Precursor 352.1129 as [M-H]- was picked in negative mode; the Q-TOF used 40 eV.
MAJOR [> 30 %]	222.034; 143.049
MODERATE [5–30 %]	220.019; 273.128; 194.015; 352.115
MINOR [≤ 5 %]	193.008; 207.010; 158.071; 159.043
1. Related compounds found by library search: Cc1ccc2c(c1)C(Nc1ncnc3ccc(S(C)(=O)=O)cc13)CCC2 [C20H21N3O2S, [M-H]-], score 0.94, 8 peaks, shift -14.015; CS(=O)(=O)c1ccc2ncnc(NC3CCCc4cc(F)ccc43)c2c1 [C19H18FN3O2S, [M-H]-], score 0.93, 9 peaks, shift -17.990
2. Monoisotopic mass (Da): 353.1198
3. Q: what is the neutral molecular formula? C19H19N3O2S
4. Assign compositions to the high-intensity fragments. 273.128 C18H15N3-; 222.034 C9H8N3O2S-; 220.019 C9H6N3O2S-; 194.015 C8H6N2O2S-; 193.008 C8H5N2O2S-
5. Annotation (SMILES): CS(=O)(=O)c1ccc2ncnc(NC3CCCc4ccccc43)c2c1
